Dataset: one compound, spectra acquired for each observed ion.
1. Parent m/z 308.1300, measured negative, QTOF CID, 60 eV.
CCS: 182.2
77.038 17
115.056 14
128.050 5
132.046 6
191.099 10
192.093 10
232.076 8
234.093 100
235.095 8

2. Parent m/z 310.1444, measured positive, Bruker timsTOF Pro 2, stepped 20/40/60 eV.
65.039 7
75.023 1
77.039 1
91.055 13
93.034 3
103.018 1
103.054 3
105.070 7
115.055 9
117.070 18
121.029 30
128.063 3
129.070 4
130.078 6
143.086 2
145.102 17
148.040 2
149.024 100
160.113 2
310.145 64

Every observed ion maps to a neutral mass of 309.1373 from 308.1300 as [M-H]-, 309.1371 from 310.1444 as [M+H]+.
{"formula": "C19H19NO3", "fragments": "from the [M-H]- precursor, 234.093 C16H12NO-; 232.076 C16H10NO-; 132.046 C8H6NO-; 115.056 C9H7-; 77.038 C6H5-", "smiles": "CCC1c2ccccc2CCN1C(=O)c1cccc(C(=O)O)c1"}
